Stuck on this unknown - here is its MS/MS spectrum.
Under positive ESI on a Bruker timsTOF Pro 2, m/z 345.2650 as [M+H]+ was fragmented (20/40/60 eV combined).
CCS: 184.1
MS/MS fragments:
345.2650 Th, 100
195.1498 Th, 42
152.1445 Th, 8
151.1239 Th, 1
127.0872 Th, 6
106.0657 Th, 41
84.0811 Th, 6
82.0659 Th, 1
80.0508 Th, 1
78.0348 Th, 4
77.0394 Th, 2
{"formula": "C20H32N4O", "smiles": "CCN(C(=O)NC1CCN(C2CCCC2)CC1)C(C)c1cccnc1"}
